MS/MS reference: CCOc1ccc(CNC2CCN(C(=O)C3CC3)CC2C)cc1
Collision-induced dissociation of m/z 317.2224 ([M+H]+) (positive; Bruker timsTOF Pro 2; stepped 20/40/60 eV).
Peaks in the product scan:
Dominant (30-100%) at m/z 135.081 [C9H11O+] 107.049 [C7H7O+].
Intermediate (5-30%) at m/z 77.039 [C6H5+].
Minor (0-5%) at m/z 79.054 [C6H7+].
Collision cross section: 180.1
